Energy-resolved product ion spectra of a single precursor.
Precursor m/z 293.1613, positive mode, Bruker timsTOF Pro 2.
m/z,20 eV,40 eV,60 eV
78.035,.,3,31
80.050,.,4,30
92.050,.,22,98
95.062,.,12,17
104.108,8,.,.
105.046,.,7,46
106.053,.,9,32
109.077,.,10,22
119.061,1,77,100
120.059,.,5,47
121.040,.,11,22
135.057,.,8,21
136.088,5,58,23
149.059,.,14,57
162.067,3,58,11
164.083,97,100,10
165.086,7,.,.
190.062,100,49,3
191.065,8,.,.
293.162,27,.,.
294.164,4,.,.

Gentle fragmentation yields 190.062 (C9H8N3O2+) as the main ion, while stronger fragmentation makes 119.061 (C7H7N2+) the main ion.
ADDUCT: [M+H]+
FRAGMENTS: 190.062 C9H8N3O2+, 164.083 C8H10N3O+, 162.067 C8H8N3O+, 136.088 C7H10N3+, 135.057 C7H7N2O+, 119.061 C7H7N2+, 109.077 C6H9N2+, 106.053 C6H6N2+
FORMULA: C14H20N4O3
NAME: 1-[3-(furan-2-yl)-1-methyl-1H-pyrazol-5-yl]-3-(1-methoxybutan-2-yl)urea
SMILES: CCC(COC)NC(=O)Nc1cc(-c2ccco2)nn1C
